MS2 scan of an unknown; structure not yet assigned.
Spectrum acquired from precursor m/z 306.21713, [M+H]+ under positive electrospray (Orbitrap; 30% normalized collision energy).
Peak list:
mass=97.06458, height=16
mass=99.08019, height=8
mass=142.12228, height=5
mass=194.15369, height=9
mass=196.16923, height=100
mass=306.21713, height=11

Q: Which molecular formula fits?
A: C17H27N3O2
Q: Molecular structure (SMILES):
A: Cc1cnc(OCC2CCCN(CC3CCOCC3)C2)nc1
